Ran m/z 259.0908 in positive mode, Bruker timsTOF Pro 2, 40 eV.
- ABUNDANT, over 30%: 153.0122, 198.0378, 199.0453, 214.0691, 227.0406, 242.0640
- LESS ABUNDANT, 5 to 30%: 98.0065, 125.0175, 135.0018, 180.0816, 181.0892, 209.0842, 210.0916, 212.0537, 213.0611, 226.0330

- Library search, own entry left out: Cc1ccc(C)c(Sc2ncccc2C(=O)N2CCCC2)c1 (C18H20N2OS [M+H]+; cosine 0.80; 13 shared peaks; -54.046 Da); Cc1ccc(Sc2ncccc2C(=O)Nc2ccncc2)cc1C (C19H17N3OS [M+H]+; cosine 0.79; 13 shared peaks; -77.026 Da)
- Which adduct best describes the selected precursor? [M+H]+
- what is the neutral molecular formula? C14H14N2OS
- Assign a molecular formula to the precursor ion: C14H15N2OS+
- Top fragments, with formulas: 242.0640 C14H12NOS+; 199.0453 C12H9NS+; 153.0122 C6H5N2OS+
- Substructure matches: amide; benzene ring; pyridine
- Annotated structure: Cc1ccc(Sc2ncccc2C(N)=O)cc1C
